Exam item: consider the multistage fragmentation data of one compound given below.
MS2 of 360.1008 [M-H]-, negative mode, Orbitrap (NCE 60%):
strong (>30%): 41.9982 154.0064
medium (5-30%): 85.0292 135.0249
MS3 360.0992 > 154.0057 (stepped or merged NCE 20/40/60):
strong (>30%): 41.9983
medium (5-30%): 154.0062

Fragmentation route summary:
C19H19ClNO4- -(C12H14O3)-> C7H5ClNO-
- what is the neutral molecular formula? C19H20ClNO4
- Compound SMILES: CC(C)(Oc1ccc(CCNC(=O)c2ccc(Cl)cc2)cc1)C(=O)O
- What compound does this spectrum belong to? bezafibrate
